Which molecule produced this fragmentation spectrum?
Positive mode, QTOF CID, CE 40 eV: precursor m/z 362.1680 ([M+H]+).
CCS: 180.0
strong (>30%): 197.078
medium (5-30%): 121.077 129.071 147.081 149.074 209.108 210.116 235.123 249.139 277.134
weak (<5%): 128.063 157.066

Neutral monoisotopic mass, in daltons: 361.1602. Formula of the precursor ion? C19H22F2N3O2+. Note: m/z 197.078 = C11H11F2O+. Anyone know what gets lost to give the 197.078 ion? C8H11N3O. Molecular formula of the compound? C19H21F2N3O2. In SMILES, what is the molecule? Cn1cc(C2CC2C(=O)NC2CCCc3cc(OC(F)F)ccc32)cn1.
